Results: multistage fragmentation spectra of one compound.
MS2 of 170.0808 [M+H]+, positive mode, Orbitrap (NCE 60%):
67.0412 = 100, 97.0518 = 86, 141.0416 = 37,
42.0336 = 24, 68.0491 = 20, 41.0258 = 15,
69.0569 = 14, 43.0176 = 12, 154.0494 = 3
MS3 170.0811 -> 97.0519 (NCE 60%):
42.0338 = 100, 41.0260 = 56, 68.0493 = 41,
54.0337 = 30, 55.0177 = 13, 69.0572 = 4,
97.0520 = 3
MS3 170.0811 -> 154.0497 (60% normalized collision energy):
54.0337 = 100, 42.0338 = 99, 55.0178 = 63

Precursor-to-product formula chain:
C8H12NO3+ -(C3H5O2)-> C5H7NO+
C8H12NO3+ -(CH4)-> C7H8NO3+
Question: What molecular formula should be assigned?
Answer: C8H11NO3
Question: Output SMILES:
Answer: c1(C)nc(CCC)oc1C(=O)O
